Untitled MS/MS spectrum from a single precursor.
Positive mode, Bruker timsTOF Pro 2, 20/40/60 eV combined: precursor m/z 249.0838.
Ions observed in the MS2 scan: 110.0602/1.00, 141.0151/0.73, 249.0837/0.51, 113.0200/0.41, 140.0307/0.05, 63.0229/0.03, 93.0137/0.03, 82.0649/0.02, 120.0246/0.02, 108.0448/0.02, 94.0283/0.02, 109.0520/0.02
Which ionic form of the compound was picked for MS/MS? [M+H]+
Exact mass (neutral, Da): 248.0761
Precursor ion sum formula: C13H11F2N2O+
Determine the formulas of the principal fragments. 141.0151 C7H3F2O+, 140.0307 C7H4F2N+, 113.0200 C6H3F2+
State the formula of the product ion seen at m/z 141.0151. C7H3F2O+
Which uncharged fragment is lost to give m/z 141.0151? C6H8N2
What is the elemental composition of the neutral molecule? C13H10F2N2O
Compute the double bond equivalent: 9
Structural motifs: amide; benzene ring; pyridine; aryl fluoride
Structure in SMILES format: Cc1cnccc1NC(=O)c1c(F)cccc1F
